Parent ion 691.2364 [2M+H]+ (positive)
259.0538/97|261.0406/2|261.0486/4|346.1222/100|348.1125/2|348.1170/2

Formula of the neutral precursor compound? C17H19N3O3S
Which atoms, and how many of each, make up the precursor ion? C34H39N6O6S2+
Fragment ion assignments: 346.1222 C17H20N3O3S+; 259.0538 C13H11N2O2S+
Functional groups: amide, benzene ring, morpholine, thiazole
Can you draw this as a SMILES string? Cc1ncc(C(=O)Nc2ccc(C)c(C(=O)N3CCOCC3)c2)s1
MS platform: Bruker timsTOF Pro 2
CE: 40 eV
CCS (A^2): 252.8
